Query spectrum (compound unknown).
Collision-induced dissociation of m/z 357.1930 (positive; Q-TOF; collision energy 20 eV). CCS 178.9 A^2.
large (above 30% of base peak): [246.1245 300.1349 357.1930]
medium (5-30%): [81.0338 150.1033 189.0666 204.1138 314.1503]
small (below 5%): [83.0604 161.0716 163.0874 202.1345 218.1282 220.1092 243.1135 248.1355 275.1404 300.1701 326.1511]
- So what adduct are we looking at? [M+H]+
- Which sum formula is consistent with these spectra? C19H24N4O3
- Predicted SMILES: CN(Cc1ccco1)C(=O)C1CCC(=O)N(C2CC2)C1c1nccn1C
